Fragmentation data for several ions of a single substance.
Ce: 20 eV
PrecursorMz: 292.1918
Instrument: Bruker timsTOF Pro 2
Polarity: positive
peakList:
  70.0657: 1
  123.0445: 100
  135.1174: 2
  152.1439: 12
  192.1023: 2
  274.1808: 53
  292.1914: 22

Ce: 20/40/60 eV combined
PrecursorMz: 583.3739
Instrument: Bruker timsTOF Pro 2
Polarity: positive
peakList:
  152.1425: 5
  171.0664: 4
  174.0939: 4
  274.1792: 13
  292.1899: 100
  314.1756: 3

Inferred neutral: 291.1845 from 292.1918 as [M+H]+, 291.1833 from 583.3739 as [2M+H]+
1. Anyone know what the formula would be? C17H25NO3
2. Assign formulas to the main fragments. from the [2M+H]+ precursor, 292.1899 C17H26NO3+, 274.1792 C17H24NO2+, 152.1425 C10H18N+
3. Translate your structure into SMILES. Cc1coc(C)c1C(=O)N1CCCC1C1CCCCC1O
4. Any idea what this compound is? 2-[1-(2,4-dimethylfuran-3-carbonyl)pyrrolidin-2-yl]cyclohexan-1-ol
